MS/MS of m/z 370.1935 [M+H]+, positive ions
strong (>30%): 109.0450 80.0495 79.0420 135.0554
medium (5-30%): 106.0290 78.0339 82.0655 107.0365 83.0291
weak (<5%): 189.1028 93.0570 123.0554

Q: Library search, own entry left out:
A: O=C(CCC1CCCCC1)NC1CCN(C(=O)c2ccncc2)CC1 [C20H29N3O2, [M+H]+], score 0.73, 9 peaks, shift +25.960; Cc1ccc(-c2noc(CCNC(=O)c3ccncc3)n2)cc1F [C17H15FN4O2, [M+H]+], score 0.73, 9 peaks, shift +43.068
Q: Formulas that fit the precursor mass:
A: C16H27F4N3S (+0.1 ppm), C23H28ClNO (+0.8 ppm), C21H24FN3O2 (+2.6 ppm), C18H25F6N (-7.8 ppm), C12H28ClN7O4 (-7.9 ppm); 50 CHNOPSFCl formulas within 10 ppm
Q: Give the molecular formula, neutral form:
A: C21H24FN3O2
Q: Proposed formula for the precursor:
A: C21H25FN3O2+
Q: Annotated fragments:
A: 135.0554 C7H7N2O+; 109.0450 C7H6F+; 106.0290 C6H4NO+; 80.0495 C5H6N+; 79.0420 C5H5N+
Q: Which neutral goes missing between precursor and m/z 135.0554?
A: C14H18FNO
Q: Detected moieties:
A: amide, benzene ring, pyridine, piperidine, aryl fluoride
Q: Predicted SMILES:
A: CC(Cc1ccccc1F)C(=O)NC1CCN(C(=O)c2ccncc2)CC1
Q: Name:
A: 3-(2-fluorophenyl)-2-methyl-N-[1-(pyridine-4-carbonyl)piperidin-4-yl]propanamide
Q: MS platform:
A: Bruker timsTOF Pro 2
Q: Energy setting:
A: 60 eV
Q: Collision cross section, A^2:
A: 190.7
